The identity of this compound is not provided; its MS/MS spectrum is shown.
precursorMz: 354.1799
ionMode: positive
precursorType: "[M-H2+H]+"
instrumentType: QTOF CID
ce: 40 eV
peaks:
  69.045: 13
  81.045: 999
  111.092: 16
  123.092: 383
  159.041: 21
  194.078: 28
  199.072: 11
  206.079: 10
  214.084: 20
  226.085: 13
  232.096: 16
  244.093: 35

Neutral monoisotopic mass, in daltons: 355.1896. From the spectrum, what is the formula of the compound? C20H25N3O3. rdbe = 10. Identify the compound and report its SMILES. CC1Cc2c(C(=O)N3Cc4ccccc4OC(C)(C)C3)n[nH]c2C(C)O1.
